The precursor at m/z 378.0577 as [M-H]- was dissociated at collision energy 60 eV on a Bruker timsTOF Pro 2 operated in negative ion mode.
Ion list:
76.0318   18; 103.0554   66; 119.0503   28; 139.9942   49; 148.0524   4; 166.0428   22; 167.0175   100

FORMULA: C18H18ClNO4S
SMILES: O=C(O)CCc1ccc(S(=O)(=O)N2CCCc3cc(Cl)ccc32)cc1
